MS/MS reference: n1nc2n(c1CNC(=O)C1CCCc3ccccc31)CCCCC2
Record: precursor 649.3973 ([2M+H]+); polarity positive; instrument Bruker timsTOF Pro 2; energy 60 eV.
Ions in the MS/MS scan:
strong (>30%): 167.130 [C8H15N4+] 325.204 [C19H25N4O+]
medium (5-30%): 131.086 [C10H11+] 150.103 [C8H12N3+]
weak (<5%): 138.103 [C7H12N3+]
Collision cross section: 249.7
